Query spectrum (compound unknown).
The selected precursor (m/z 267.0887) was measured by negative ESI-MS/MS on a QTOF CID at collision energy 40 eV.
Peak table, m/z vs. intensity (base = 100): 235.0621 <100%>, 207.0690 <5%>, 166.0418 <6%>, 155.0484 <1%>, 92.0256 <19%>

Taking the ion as [M-H]-, the neutral mass is 267.0887 + 1.0073 = 268.0960 Da.
24 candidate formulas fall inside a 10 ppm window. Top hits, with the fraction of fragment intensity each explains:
C14H12N4O2 -0.2 ppm, 100%
C11H13FN4O3 -4.4 ppm, 100%
C9H12F4N4O +4.7 ppm, 91%
C12H17N2O3P -6.4 ppm, 100%
C13H17ClN2O2 -7.0 ppm, 99%
Rather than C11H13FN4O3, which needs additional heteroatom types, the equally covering C14H12N4O2 is selected (-0.2 ppm, RDBE 11).
How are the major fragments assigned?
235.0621 C13H7N4O-, loss of methanol (CH4O)
207.0690 C12H7N4-, loss of C2H4O2
The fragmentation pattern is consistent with COC(=O)Nc1c(-c2ccccc2)nc2ncccn12, formula C14H12N4O2.
